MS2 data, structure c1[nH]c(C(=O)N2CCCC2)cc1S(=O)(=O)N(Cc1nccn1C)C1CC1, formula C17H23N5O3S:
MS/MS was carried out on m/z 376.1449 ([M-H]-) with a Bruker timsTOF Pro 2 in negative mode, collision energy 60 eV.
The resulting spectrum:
- 64.0200; 7 C4H2N-
- 93.0225; 3
- 162.0797; 100
- 178.0744; 8
